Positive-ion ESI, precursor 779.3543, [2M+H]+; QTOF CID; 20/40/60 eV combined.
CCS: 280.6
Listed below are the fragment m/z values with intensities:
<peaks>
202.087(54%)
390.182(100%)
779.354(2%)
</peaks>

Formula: C23H23N3O3
Precursor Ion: C46H47N6O6+
Rdbe: 14
Smiles: O=C1CCCN1Cc1ccc(C(=O)N2CCC3(C2)C(=O)Nc2ccccc23)cc1
